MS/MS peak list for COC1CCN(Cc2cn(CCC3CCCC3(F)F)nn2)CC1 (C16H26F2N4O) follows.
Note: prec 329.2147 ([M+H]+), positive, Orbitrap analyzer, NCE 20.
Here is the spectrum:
128.107 : 10 [C7H14NO+], 167.118 : 4, 168.126 : 8, 186.109 : 3, 243.167 : 3, 269.182 : 10, 297.189 : 4 [C15H23F2N4+], 301.209 : 17, 329.215 : 100 [C16H27F2N4O+]
